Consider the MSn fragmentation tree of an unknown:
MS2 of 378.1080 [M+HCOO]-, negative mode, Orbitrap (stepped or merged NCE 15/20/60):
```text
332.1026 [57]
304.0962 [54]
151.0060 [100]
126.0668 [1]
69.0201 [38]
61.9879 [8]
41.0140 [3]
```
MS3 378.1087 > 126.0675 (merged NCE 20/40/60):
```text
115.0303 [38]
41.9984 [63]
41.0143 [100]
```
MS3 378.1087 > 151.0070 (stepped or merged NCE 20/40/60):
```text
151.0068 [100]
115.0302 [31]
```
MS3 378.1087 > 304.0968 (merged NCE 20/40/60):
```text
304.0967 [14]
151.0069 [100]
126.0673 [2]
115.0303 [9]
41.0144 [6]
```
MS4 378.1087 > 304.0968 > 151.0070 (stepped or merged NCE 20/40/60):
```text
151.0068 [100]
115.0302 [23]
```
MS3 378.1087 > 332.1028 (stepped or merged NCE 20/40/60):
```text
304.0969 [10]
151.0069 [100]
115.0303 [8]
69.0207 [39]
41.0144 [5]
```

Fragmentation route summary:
C15H17ClN7O3- -(C8H13N5O3)-> C7H4ClN2-
C15H17ClN7O3- -(CH2O2)-> C14H15ClN7O-
formula: C14H16ClN7O
smiles: O=C(CCCn1cnnn1)NCCn1cnc2cc(Cl)ccc21
